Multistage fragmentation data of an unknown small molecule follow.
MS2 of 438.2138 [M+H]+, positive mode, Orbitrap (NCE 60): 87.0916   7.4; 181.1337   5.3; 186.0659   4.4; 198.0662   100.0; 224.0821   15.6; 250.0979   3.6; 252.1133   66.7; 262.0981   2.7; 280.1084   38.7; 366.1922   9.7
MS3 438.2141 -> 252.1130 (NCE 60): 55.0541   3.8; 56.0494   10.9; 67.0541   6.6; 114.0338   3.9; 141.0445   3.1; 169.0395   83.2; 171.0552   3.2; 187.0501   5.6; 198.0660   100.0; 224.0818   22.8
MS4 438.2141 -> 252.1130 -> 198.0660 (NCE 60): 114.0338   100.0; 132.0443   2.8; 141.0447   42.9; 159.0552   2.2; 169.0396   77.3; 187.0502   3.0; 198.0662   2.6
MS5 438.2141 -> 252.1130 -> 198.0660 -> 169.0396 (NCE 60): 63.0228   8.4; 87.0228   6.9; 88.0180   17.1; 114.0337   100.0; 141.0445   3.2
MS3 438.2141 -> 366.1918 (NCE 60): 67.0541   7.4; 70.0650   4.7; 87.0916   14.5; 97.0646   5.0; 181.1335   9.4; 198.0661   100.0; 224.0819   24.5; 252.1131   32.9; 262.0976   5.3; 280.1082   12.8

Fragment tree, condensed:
C23H28N5O4+ -(C8H14N2O3)-> C15H14N3O+ -(C4H6)-> C11H8N3O+ -(CH3N)-> C10H5N2O+
C23H28N5O4+ -(C3H4O2)-> C20H24N5O2+
What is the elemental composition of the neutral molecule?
C23H27N5O4
Elucidated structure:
c1cccc2oc3c(N4CCC(C(=O)N5CCN(C(=O)OCC)CC5)CC4)ncnc3c12
